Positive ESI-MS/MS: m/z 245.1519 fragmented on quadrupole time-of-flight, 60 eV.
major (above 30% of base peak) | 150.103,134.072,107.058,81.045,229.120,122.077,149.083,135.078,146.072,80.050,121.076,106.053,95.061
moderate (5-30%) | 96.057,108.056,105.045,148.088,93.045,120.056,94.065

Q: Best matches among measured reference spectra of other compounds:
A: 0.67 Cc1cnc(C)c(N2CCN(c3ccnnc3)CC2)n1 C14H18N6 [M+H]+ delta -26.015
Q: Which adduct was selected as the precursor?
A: [M+H]+
Q: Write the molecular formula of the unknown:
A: C12H16N6
Q: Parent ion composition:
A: C12H17N6+
Q: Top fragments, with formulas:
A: 229.120 C11H13N6+; 150.103 C8H12N3+; 135.078 C7H9N3+; 134.072 C7H8N3+; 81.045 C4H5N2+
Q: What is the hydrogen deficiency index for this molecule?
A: 8
Q: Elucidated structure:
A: c1cc(N2CCn3ncnc3C2)nc(C(C)C)n1
